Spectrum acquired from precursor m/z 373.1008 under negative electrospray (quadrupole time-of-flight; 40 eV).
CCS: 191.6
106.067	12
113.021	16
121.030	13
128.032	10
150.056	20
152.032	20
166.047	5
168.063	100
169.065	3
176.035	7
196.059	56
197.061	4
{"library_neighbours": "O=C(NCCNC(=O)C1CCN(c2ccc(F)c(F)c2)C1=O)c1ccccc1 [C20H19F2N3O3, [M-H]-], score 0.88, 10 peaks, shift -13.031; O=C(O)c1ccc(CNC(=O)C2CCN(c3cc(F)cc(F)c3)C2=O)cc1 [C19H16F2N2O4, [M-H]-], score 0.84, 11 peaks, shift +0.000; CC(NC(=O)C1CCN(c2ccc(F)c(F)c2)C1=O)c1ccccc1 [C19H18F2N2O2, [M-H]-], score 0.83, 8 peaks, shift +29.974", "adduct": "[M-H]-", "formula": "C19H16F2N2O4", "fragments": "196.059 C10H8F2NO-, 168.063 C9H8F2N-, 152.032 C8H4F2N-, 150.056 C8H8NO2-, 113.021 C6H3F2-", "groups": "carboxylic acid; amide; lactam; benzene ring; aryl fluoride", "name": "4-({[1-(3,4-difluorophenyl)-2-oxopyrrolidin-3-yl]formamido}methyl)benzoic acid", "smiles": "O=C(O)c1ccc(CNC(=O)C2CCN(c3ccc(F)c(F)c3)C2=O)cc1"}
